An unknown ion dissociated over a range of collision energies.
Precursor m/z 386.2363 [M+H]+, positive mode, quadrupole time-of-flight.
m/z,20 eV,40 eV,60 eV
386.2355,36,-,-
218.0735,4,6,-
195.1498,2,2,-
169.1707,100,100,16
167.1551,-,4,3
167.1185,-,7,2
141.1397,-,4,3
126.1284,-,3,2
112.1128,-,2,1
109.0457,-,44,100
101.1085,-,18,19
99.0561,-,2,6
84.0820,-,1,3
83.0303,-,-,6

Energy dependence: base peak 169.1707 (C10H21N2+) at low CE -> 109.0457 (C7H6F+) at high CE.
1. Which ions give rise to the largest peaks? 169.1707 C10H21N2+; 109.0457 C7H6F+; 101.1085 C5H13N2+
2. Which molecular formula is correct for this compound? C21H28FN5O
3. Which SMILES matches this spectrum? C1CCN(C(=O)Nc2ccnn2Cc2ccc(F)cc2)CCN1C1CCCC1
